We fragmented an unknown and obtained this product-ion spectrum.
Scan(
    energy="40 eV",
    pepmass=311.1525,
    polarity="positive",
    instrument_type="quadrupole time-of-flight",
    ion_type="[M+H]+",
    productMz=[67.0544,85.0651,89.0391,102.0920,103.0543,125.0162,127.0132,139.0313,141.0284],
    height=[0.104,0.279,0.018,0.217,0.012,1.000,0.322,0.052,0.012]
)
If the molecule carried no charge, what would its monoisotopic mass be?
310.1448
Which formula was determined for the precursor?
C16H24ClN2O2+
Annotate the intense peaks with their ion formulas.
125.0162 C7H6Cl+, 102.0920 C5H12NO+, 85.0651 C5H9O+, 67.0544 C5H7+
Suggest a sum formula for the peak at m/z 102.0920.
C5H12NO+
The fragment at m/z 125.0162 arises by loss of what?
C9H18N2O2
What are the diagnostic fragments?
125.0162 = chlorobenzyl
What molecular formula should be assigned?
C16H23ClN2O2
Degree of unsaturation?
6
List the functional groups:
urea, benzene ring, aryl chloride
Give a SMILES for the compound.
CC(C)C(NC(=O)NC1CCOCC1)c1ccccc1Cl
